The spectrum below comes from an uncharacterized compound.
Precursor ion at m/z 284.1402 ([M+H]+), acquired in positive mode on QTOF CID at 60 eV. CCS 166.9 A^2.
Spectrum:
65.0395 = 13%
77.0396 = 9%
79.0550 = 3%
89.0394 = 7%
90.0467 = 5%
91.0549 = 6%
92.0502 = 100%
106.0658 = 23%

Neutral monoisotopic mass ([M+H]+): 284.1402 - 1.0073 = 283.1329 Da
Taking C16H17N3O2 from the 20 candidates at 10 ppm (+3.0 ppm error, RDBE 10).
Main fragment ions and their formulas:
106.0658 C7H8N+, loss of C9H10N2O2
92.0502 C6H6N+, loss of C10H12N2O2
91.0549 C7H7+, loss of C9H11N3O2; benzyl/tropylium
89.0394 C7H5+, loss of C9H13N3O2
77.0396 C6H5+, loss of C10H13N3O2; phenyl
Which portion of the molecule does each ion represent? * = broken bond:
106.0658 *Cc1ccc(N*)cc1
92.0502 *c1cccc(C)n1
91.0549 *Cc1ccc(*)cc1
89.0394 *Cc1ccc(*)cc1
The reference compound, CNC(=O)Cc1ccc(NC(=O)c2cccc(C)n2)cc1, has the formula C16H17N3O2.
